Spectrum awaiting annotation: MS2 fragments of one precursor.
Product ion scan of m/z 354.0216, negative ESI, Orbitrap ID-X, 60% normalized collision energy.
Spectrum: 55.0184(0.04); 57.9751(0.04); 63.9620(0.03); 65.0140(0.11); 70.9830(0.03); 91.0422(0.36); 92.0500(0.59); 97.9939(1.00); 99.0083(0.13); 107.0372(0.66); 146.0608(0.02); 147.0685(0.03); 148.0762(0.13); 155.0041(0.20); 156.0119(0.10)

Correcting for [M-H]-, the parent compound comes out at 354.0216 + 1.0073 = 355.0289 Da.
5 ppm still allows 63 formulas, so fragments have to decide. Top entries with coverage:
C7H11F5N5O2PS -0.7 ppm, 100%
C10H11F2N3O7S +0.8 ppm, 100%
C12H15ClFNO6S -1.1 ppm, 97%
C13H13N3O5S2 -2.2 ppm, 100%
C13H16ClF2NO2S2 +2.7 ppm, 97%
Coverage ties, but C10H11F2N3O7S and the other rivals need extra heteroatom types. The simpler C13H13N3O5S2 is right (-2.2 ppm; RDBE 9).
Fragment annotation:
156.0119 C6H6NO2S-, loss of C7H6N2O3S
155.0041 C6H5NO2S-, loss of C7H7N2O3S
148.0762 C9H10NO-, loss of C4H2N2O4S2
147.0685 C9H9NO-, loss of C4H3N2O4S2
99.0083 C4H3O3-, loss of C9H9N3O2S2
97.9939 C3H2N2S-, loss of C10H10NO5S
92.0500 C6H6N-, loss of C7H6N2O5S2
91.0422 C6H5N-, loss of C7H7N2O5S2
55.0184 C3H3O-, loss of C10H9N3O4S2
Chemical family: Benzenesulfonamides
Answer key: succinylsulfathiazole (C13H13N3O5S2); SMILES c1(S(=O)(=O)Nc2nccs2)ccc(NC(=O)CCC(=O)O)cc1
